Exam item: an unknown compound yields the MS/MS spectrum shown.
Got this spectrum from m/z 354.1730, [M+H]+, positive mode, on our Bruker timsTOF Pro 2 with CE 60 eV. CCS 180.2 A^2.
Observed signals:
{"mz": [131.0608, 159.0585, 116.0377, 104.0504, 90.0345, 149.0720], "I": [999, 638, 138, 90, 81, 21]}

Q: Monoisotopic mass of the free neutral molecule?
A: 353.1652
Q: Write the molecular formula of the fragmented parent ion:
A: C19H21FN5O+
Q: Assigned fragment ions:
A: 131.0608 C8H7N2+
Q: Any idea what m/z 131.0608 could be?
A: C8H7N2+
Q: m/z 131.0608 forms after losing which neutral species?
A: C11H14FN3O
Q: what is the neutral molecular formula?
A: C19H20FN5O
Q: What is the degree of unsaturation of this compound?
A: 12
Q: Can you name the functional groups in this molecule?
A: amide, aniline nitrogen, benzene ring, pyridine, imidazole, aryl fluoride
Q: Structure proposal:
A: c1(C(=O)N2CCCN(c3ncccc3F)CC2)ccc2c(c1)ncn2C
